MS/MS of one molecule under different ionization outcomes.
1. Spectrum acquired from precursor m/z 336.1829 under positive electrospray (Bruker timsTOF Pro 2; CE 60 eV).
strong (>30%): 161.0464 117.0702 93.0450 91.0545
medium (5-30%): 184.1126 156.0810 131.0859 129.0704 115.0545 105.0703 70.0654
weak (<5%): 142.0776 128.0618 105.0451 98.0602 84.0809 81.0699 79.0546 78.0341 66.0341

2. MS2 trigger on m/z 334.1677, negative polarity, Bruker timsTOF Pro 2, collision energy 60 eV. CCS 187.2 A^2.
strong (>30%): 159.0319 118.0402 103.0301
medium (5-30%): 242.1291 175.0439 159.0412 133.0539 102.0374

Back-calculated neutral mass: 335.1756 from 336.1829 as [M+H]+; 335.1750 from 334.1677 as [M-H]-.
formula	C19H21N5O
fragments	from the [M+H]+ precursor, 161.0464 C7H5N4O+; 117.0702 C9H9+; 115.0545 C9H7+; 93.0450 C5H5N2+; 91.0545 C7H7+
smiles	O=C(Nc1nnc2ccccn12)N1CCCC1CCc1ccccc1
